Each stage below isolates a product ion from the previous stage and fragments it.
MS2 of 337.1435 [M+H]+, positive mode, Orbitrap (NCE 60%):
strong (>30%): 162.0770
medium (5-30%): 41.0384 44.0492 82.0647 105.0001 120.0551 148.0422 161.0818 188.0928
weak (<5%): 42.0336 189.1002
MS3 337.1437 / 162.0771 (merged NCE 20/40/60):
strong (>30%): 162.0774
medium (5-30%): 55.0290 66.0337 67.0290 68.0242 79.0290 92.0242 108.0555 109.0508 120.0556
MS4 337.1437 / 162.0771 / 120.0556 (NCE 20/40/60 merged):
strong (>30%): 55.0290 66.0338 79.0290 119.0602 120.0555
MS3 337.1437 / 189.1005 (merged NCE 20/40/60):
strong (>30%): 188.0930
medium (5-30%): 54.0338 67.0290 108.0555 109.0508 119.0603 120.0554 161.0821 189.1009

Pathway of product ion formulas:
C14H21N6O2S+, minus C7H13NO2S gives C7H8N5+, minus CH2N2 gives C6H6N3+
C14H21N6O2S+, minus C5H10NO2S gives C9H11N5+
- What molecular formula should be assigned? C14H20N6O2S
- Translate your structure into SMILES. N1(c2cc(C)nc3ncnn23)CC(CN(C)S(=O)(=O)C2CC2)C1
